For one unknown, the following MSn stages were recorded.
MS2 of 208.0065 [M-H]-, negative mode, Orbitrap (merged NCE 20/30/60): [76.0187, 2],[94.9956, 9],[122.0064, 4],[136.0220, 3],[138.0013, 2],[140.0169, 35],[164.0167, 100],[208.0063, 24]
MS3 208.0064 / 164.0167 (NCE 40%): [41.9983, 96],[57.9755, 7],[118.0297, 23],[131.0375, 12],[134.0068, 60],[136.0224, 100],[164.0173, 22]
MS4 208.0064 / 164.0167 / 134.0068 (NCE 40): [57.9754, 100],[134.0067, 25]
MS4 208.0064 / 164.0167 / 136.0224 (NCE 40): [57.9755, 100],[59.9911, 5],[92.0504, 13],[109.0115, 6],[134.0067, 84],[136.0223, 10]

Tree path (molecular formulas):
C9H6NO3S-, minus CO2 gives C8H6NOS-, minus CH2O gives C7H4NS-
C9H6NO3S-, minus CO2 gives C8H6NOS-, minus CO gives C7H6NS-
FORMULA: C9H7NO3S
SMILES: c1(C(=O)O)ccc2c(c1)SCC(=O)N2
